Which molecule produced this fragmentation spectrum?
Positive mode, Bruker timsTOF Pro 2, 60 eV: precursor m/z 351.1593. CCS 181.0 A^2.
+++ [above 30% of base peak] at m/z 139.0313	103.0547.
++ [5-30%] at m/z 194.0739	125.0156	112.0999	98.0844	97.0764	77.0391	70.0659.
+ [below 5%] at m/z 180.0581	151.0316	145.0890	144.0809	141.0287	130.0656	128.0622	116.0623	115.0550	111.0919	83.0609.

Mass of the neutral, [M+H]+ basis: 351.1593 - 1.0073 = 350.1520 Da
Taking C17H23ClN4O2 from the 66 candidates at 10 ppm (+3.1 ppm error, RDBE 8).
Candidate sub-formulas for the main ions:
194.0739 C11H13ClN+, loss of C6H11N3O2
139.0313 C8H8Cl+, loss of C9H16N4O2
125.0156 C7H6Cl+, loss of C10H18N4O2; chlorobenzyl
112.0999 C6H12N2+, loss of C11H12ClN2O2
103.0547 C8H7+, loss of C9H17ClN4O2
98.0844 C5H10N2+, loss of C12H14ClN2O2
97.0764 C5H9N2+, loss of C12H15ClN2O2
77.0391 C6H5+, loss of C11H19ClN4O2; phenyl
70.0659 C4H8N+, loss of C13H16ClN3O2
Cleaved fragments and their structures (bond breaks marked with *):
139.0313 *CCc1ccc(Cl)cc1
125.0156 *Cc1ccc(Cl)cc1
103.0547 *CCc1ccc(*)cc1
77.0391 *c1ccc(*)cc1
Structure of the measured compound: 1-[2-(4-chlorophenyl)ethyl]-4-{[3-(methoxymethyl)-1,2,4-oxadiazol-5-yl]methyl}piperazine, C17H23ClN4O2, n1oc(CN2CCN(CCc3ccc(Cl)cc3)CC2)nc1COC.
